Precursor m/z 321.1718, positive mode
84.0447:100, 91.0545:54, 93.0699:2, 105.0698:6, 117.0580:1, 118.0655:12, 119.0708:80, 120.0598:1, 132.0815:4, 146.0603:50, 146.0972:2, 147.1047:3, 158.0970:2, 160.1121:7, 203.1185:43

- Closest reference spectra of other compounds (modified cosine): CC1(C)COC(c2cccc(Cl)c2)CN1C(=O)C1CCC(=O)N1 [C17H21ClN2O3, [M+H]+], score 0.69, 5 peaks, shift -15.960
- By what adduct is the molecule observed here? [M+H]+
- Molecular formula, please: C19H20N4O
- Can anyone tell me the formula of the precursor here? C19H21N4O+
- Indicative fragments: 91.0545 = benzyl/tropylium
- Proposed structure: O=C(NCc1ccc(Cn2cnc3ccccc32)cc1)N1CCC1
- Which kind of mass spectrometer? Bruker timsTOF Pro 2
- Collision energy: 40 eV
- Collision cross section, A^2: 179.7
